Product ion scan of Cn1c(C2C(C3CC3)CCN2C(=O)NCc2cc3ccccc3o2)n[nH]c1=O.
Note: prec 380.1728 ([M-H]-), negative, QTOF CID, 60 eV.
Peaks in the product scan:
98.036|100 = C3H4N3O-,139.062|2 = C5H7N4O-,146.059|6 = C9H8NO-,207.126|8 = C10H15N4O-
Ion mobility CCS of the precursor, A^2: 194.2
